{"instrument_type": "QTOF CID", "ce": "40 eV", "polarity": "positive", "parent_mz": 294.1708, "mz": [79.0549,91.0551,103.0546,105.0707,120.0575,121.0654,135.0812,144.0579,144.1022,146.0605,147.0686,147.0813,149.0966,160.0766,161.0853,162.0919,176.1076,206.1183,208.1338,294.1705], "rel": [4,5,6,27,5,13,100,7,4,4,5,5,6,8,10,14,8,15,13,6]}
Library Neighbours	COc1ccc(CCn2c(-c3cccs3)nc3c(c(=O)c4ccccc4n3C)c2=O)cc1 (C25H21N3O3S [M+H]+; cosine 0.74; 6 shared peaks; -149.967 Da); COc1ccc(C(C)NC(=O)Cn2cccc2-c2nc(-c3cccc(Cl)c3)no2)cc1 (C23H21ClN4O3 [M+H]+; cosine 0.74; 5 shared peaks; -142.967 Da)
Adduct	[M+H]+
Neutral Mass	293.1627
Formula	C16H23NO4
Smiles	COc1cccc(C2CN(CC3(CO)COC3)CCO2)c1
